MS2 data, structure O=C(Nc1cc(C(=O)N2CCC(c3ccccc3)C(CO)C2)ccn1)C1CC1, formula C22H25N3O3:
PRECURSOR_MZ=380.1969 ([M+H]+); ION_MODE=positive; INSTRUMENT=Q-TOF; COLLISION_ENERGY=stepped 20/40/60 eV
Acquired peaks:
strong (>30%): 380.197
medium (5-30%): 362.186 312.171 294.161 189.066 161.071 122.024 121.040 95.061 93.045 69.034
weak (<5%): 117.070
